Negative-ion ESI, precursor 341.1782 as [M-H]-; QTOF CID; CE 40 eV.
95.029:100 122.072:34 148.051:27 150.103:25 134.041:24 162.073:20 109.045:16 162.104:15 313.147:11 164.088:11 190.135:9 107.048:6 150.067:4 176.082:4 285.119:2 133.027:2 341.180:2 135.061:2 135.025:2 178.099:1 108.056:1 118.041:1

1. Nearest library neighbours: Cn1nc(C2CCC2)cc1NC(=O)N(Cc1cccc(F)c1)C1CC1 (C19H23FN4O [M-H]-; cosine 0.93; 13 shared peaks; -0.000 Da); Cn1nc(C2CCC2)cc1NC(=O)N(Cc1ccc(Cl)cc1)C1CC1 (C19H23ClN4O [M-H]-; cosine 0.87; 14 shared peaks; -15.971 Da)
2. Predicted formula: C19H23FN4O
3. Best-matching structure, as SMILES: Cn1nc(C2CCC2)cc1NC(=O)N(Cc1ccc(F)cc1)C1CC1
